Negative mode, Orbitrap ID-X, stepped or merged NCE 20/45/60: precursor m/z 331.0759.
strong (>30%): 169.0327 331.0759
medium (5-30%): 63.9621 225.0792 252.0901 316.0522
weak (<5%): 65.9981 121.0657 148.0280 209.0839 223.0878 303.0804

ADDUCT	[M-H]-
CANDIDATE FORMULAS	C16H16N2O4S (+0.3 ppm), C11H19F2O7P (-1.4 ppm), C11H23Cl2N2O3P (+2.5 ppm), C10H22Cl2N4O2S (-2.6 ppm); 47 CHNOPSFCl formulas within 5 ppm
FORMULA	C16H16N2O4S
FRAGMENTS	316.0522 C15H12N2O4S-, 169.0327 C8H9O2S-, 63.9621 O2S-
GROUPS	aniline nitrogen, sulfonamide, benzene ring
SMILES	CCc1ccc(S(=O)(=O)Nc2ccc3c(c2)oc(=O)n3C)cc1
NAME	4-ETHYL-N-(3-METHYL-2-OXO-2,3-DIHYDRO-1,3-BENZOXAZOL-6-YL)BENZENE-1-SULFONAMIDE
